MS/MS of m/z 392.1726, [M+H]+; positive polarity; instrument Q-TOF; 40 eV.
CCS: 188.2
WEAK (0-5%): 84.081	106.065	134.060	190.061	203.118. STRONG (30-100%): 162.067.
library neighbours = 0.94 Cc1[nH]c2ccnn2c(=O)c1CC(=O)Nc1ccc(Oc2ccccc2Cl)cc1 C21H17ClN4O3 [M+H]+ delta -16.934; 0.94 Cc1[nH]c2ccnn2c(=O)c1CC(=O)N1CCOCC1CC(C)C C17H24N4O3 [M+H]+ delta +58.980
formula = C21H21N5O3
fragments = 203.118 C12H15N2O+, 190.061 C9H8N3O2+, 162.067 C8H8N3O+, 134.060 C8H8NO+, 84.081 C5H10N+
diagnostic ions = 84.081 = tetrahydropyridinium (piperidine type)
smiles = Cc1[nH]c2ccnn2c(=O)c1CC(=O)N1CCC(Oc2cccc(C#N)c2)CC1
name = 3-{[1-(2-{5-methyl-7-oxo-4H,7H-pyrazolo[1,5-a]pyrimidin-6-yl}acetyl)piperidin-4-yl]oxy}benzonitrile
